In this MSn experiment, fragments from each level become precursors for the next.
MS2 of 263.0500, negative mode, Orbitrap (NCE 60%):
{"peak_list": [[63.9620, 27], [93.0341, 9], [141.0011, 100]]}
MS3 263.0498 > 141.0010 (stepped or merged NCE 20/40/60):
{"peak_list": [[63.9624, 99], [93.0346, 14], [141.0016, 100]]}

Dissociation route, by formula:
C12H11N2O3S- -(C6H6N2O)-> C6H5O2S-
Question: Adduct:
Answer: [M-H]-
Question: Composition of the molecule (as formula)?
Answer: C12H12N2O3S
Question: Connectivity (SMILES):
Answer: COc1ccc(NS(=O)(=O)c2ccccc2)cn1
Question: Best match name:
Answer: N-(6-methoxy-3-pyridinyl)benzenesulfonamide
